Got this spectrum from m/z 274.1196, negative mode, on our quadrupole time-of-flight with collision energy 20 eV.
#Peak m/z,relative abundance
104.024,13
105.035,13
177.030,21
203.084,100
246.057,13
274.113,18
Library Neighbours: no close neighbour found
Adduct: [M-H]-
Candidate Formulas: C14H17N3O3 (-0.4 ppm), C6H19ClFN7O2 (-1.5 ppm), C9H17F4N3O2 (+4.3 ppm), C11H18FN3O4 (-4.6 ppm), C14H20ClF2N (+6.0 ppm); 17 CHNOPSFCl formulas within 10 ppm
Formula: C14H17N3O3
Smiles: CCCOc1ccccc1C(=O)Nc1nonc1CC
Name: N-(4-ethyl-1,2,5-oxadiazol-3-yl)-2-propoxybenzamide
